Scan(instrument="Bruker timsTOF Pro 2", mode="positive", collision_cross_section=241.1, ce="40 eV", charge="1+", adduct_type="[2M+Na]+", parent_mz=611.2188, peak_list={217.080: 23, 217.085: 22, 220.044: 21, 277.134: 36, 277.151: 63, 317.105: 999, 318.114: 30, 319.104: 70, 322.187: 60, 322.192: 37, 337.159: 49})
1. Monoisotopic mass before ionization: 294.1150
2. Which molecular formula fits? C13H18N4O2S
3. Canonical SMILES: CCn1cnnc1CNS(=O)(=O)c1cc(C)ccc1C
4. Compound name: N-[(4-ethyl-4H-1,2,4-triazol-3-yl)methyl]-2,5-dimethylbenzene-1-sulfonamide
